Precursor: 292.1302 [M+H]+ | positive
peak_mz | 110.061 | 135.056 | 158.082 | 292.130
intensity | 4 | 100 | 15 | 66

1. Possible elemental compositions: C14H17N3O4 (+3.5 ppm), C10H21F3NO3P (+6.2 ppm), C9H18ClN7O2 (+6.4 ppm), C8H18N7O3P (+7.0 ppm), C15H18FN3S (+8.2 ppm); 25 CHNOPSFCl formulas within 10 ppm
2. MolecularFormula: C14H17N3O4
3. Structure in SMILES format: Cc1cnccc1NC(=O)N1CC2COCC2(C(=O)O)C1
4. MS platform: Bruker timsTOF Pro 2
5. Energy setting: 20 eV
